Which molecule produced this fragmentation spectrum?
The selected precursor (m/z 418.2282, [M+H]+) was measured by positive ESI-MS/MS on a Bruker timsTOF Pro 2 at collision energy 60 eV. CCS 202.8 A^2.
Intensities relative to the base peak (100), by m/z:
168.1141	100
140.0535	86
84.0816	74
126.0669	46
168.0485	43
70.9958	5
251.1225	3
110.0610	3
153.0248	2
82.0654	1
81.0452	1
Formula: C21H31N5O2S. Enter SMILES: CC(C)c1nc(CC(=O)N2CCCC(n3ncc(N(C)C(C)C)cc3=O)C2)cs1.
